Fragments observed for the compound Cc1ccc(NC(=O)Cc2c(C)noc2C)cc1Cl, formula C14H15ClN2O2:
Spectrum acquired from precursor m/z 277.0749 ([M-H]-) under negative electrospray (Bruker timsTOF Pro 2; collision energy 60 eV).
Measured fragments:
<mz>66.0344</mz><i>11</i> <mz>67.0178</mz><i>9</i> <mz>69.0362</mz><i>53</i> <mz>82.0303</mz><i>16</i> <mz>83.0497</mz><i>35</i> <mz>94.0295</mz><i>100</i> <mz>108.0451</mz><i>61</i> <mz>110.0612</mz><i>11</i>
CCS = 167.3
